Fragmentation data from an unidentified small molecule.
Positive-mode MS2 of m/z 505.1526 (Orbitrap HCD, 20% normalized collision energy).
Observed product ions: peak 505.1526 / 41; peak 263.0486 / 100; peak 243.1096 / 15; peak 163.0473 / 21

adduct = [M+H]+
precursor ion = C24H24F3N4O3S+
fragments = 263.0486 C12H11N2O3S+; 243.1096 C12H14F3N2+; 163.0473 C6H6F3N2+
formula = C24H23F3N4O3S
groups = amide; sulfone; benzene ring; pyridine; trifluoromethyl
name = CCR6 inhibitor 1
smiles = NC(=O)c1cc(-c2ccc(S(=O)(=O)C3CCC(Nc4ccc(C(F)(F)F)cn4)CC3)cc2)ccn1
